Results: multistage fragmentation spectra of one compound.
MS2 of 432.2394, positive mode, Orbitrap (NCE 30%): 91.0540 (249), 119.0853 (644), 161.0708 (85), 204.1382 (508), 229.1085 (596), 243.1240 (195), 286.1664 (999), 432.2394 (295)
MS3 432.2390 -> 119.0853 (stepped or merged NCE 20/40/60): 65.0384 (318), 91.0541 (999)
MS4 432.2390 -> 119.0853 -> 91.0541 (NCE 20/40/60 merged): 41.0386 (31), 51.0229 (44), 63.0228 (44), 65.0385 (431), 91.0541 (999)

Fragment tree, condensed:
C25H30N5O2+ -(C16H19N5O2)-> C9H11+ -(C2H4)-> C7H7+
Name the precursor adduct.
[M+H]+
Which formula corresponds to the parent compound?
C25H29N5O2
What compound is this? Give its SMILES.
c1(C(CC)C(=O)N2CCCN(c3ncccc3-c3nc(C4CC4)no3)CC2)ccccc1
What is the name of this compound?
1-{4-[3-(3-CYCLOPROPYL-1,2,4-OXADIAZOL-5-YL)PYRIDIN-2-YL]-1,4-DIAZEPAN-1-YL}-2-PHENYLBUTAN-1-ONE
